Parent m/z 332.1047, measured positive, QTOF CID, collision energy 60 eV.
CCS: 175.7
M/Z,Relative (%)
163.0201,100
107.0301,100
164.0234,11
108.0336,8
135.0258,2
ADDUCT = [M+H]+
CANDIDATE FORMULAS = C16H14FN3O4 (+1.8 ppm), C11H18ClN7OS (-2.4 ppm), C13H24ClF2NS2 (-9.8 ppm); 70 CHNOPSFCl formulas within 10 ppm
FORMULA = C16H14FN3O4
FRAGMENTS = 163.0201 C9H4FO2+, 107.0301 C7H4F+
GROUPS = amide; benzene ring; morpholine; furan; aryl fluoride
SMILES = Cc1nnc(C2COCCN2C(=O)c2cc3cc(F)ccc3o2)o1
